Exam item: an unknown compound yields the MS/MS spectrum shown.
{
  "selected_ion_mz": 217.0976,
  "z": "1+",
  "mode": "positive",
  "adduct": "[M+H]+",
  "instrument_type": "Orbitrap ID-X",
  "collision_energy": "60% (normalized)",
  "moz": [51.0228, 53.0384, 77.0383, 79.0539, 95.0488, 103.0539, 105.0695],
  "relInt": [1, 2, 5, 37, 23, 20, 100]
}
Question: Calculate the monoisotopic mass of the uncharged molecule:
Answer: 216.0899
Question: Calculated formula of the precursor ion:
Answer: C12H13N2O2+
Question: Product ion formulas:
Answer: 105.0695 C8H9+, 103.0539 C8H7+, 79.0539 C6H7+
Question: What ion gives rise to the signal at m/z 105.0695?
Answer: C8H9+
Question: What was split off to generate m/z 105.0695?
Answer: C4H4N2O2
Question: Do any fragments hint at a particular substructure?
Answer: 77.0383 = phenyl
Question: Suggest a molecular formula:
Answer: C12H12N2O2
Question: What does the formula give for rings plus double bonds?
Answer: 8
Question: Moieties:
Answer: carboxylic acid; benzene ring; pyrazole
Question: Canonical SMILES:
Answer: Cc1cccc(Cn2cc(C(=O)O)cn2)c1
Question: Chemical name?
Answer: 1-(3-methylbenzyl)-1H-pyrazole-4-carboxylic acid
